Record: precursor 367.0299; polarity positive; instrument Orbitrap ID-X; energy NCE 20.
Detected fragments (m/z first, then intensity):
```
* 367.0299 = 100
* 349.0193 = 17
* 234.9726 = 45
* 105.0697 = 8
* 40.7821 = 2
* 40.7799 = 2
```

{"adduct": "[M+H]+", "formula": "C15H15IN2O", "smiles": "c1(I)ccc(NC(=O)Cc2ccccc2C)nc1C"}
